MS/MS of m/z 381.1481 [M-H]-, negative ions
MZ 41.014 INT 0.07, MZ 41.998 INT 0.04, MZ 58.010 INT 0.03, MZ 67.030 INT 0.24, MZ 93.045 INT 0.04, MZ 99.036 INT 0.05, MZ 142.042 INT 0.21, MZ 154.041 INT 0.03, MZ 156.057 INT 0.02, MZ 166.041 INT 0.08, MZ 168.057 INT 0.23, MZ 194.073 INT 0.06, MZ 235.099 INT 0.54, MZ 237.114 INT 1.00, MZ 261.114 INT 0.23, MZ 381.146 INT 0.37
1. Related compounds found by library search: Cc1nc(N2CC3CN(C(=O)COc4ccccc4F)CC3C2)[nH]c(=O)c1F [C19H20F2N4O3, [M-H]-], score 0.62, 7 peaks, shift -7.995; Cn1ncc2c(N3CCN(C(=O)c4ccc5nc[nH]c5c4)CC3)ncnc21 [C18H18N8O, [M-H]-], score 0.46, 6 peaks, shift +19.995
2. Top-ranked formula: C19H19FN6O2
3. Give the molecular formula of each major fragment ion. 237.114 C14H13N4-, 235.099 C14H11N4-, 194.073 C12H8N3-, 168.057 C10H6N3-, 166.041 C10H4N3-, 142.042 C8H4N3-, 99.036 C4H4FN2-, 41.998 CNO-
4. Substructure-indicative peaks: 41.998 = cyanate
5. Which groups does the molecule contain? pyridine, pyrrolidine, pyrimidine, aryl fluoride
6. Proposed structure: c1(N2CC3CN(c4nc(C)c(F)c(=O)[nH]4)CC3C2)cc(=O)n2ccccc2n1
7. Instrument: Orbitrap ID-X, MSn scans merged into one pseudo-MS2
8. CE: NCE 20/40/60 merged
